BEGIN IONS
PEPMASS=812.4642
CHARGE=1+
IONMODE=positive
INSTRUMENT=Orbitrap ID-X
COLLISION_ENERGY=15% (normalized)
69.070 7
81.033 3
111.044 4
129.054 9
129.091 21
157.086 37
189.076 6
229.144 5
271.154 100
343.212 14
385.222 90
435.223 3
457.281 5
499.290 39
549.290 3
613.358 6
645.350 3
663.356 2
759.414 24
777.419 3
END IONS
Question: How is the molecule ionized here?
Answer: [M+NH4]+
Question: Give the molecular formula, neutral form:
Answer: C38H66O17
Question: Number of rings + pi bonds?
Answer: 6
Question: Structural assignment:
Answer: CCC(C)C(OC(C)=O)C(=O)OC(C(=O)OC(C(=O)OC(C(=O)OC(C(=O)OCC(O)C(O)C(O)C(O)CO)C(C)CC)C(C)CC)C(C)CC)C(C)CC
